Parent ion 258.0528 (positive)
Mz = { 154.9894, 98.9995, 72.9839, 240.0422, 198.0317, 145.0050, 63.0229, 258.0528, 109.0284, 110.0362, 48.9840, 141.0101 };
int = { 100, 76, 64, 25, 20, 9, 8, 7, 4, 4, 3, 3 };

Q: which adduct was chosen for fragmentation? [M+H]+. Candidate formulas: C11H12ClNO4 (+0.1 ppm), C10H12NO5P (+0.8 ppm), C8H14F2NO2PS (+1.7 ppm), C10H4FN7O (-2.4 ppm), C6H13Cl2N5O2 (+3.5 ppm); 14 CHNOPSFCl formulas within 5 ppm. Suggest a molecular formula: C11H12ClNO4. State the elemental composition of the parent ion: C11H13ClNO4+. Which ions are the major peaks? 240.0422 C11H11ClNO3+, 198.0317 C9H9ClNO2+, 154.9894 C7H4ClO2+, 98.9995 C5H4Cl+, 63.0229 C5H3+. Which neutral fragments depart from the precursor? H2O (water) to 240.0422; C2H4O2 (acetic acid) to 198.0317. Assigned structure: CN(CCC(=O)O)C(=O)c1cc(O)ccc1Cl. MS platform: Orbitrap ID-X, MSn scans merged into one pseudo-MS2. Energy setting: merged NCE 15/20/40/60.
